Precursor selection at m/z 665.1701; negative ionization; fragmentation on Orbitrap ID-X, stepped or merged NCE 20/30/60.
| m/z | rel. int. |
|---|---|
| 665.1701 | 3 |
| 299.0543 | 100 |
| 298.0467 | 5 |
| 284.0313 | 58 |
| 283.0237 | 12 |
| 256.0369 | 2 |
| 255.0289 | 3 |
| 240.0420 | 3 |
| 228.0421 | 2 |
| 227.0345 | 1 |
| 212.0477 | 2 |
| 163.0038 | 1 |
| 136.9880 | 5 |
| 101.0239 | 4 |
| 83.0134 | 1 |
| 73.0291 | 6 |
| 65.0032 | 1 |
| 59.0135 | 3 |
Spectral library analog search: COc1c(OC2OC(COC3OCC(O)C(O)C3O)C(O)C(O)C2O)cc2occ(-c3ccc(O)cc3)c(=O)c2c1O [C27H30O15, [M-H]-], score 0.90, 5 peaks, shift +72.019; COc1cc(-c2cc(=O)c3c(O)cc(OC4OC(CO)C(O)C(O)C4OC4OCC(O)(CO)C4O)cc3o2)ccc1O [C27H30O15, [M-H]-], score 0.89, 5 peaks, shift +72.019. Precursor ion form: [M-H]-. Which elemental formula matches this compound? C30H34O17. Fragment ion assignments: 299.0543 C16H11O6-; 284.0313 C15H8O6-; 283.0237 C15H7O6-. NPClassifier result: Shikimates and Phenylpropanoids; Flavonoids. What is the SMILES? COc1ccc(-c2cc(=O)c3c(O)cc(OC4OC(CO)C(O)C(O)C4OC4OC(COC(C)=O)C(O)C(O)C4O)c(O)c3o2)cc1. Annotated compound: 7-[2-O-(6-O-Acetyl-beta-D-allopyranosyl)-beta-D-glucopyranosyloxy]-5,8-dihydroxy-4'-methoxyflavone.
